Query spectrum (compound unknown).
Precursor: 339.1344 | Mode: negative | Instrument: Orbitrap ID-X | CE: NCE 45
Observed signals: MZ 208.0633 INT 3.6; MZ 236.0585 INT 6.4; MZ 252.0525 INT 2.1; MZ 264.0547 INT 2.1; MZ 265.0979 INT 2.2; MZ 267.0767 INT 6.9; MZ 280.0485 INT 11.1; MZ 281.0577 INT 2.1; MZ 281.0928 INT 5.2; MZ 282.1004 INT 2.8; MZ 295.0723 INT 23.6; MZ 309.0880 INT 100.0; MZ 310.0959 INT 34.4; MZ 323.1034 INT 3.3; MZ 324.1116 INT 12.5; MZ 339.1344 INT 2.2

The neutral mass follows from [M-H]- as 339.1344 + 1.0073 = 340.1417 Da.
Candidate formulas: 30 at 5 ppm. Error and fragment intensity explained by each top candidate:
C11H24N4O6S +0.1 ppm, 99%
C15H24F3O3P +0.5 ppm, 98%
C11H21F5N2O4 -1.4 ppm, 98%
C19H20N2O4 -1.9 ppm, 100%
Fragment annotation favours C19H20N2O4, with a -1.9 ppm error and RDBE of 11.
Assign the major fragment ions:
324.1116 C18H16N2O4-, loss of a methyl radical (CH3)
323.1034 C18H15N2O4-, loss of CH4
310.0959 C17H14N2O4-, loss of C2H5
309.0880 C17H13N2O4-, loss of C2H6
295.0723 C16H11N2O4-, loss of C3H8
281.0928 C16H13N2O3-, loss of C3H6O
267.0767 C15H11N2O3-, loss of C4H8O
The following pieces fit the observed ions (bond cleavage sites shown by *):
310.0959 *Oc1ccc(-c2[nH]ncc2-c2ccc(OC)c(OC)c2)c(O)c1
309.0880 *Oc1ccc(-c2[nH]ncc2-c2ccc(OC)c(OC)c2)c(O)c1
The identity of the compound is CCOc1ccc(-c2[nH]ncc2-c2ccc(OC)c(OC)c2)c(O)c1, formula C19H20N2O4.
